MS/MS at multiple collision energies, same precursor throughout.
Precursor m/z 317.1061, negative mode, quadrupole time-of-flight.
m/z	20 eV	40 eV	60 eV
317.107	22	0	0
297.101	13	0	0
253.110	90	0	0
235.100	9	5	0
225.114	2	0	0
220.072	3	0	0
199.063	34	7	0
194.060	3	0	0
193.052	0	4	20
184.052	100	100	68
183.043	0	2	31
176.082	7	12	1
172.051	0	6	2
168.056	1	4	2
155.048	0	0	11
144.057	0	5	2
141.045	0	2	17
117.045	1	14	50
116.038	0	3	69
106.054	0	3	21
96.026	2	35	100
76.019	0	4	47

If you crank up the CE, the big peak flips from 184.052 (C10H6N3O-) to 96.026 (C5H3FN-).
Adduct: [M-H]-
Fragments: 297.101 C15H13N4O3-; 199.063 C10H7N4O-; 184.052 C10H6N3O-; 176.082 C9H10N3O-; 141.045 C9H5N2-; 117.045 C7H5N2-; 116.038 C7H4N2-; 106.054 C6H6N2-
Formula: C15H15FN4O3
Smiles: c1n[nH]c(C2CCCCN2C(=O)c2ccncc2F)c1C(=O)O
